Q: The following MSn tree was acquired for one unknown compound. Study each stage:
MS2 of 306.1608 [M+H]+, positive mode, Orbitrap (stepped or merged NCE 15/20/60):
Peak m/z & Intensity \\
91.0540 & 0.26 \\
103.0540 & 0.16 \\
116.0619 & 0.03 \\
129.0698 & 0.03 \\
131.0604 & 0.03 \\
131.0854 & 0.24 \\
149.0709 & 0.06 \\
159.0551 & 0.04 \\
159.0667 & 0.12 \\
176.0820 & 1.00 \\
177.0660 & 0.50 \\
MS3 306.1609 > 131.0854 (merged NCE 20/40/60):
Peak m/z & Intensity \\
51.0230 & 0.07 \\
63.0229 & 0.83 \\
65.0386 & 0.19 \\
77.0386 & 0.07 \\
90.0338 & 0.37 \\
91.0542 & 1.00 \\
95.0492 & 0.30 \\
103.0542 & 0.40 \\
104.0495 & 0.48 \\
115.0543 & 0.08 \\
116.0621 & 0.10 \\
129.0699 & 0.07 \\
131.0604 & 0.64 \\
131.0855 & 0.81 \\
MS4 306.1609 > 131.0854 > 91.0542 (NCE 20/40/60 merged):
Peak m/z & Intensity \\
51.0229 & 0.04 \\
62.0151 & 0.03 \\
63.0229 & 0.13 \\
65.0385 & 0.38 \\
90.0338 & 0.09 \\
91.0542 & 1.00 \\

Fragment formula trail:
C19H20N3O+ -(C9H9N3O)-> C10H11+ -(C3H4)-> C7H7+
{"formula": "C19H19N3O", "smiles": "Cc1nc2c(C(=O)NC3(c4ccccc4)CCC3)cccc2[nH]1", "name": "2-methyl-N-(1-phenylcyclobutyl)-1H-1,3-benzodiazole-4-carboxamide"}
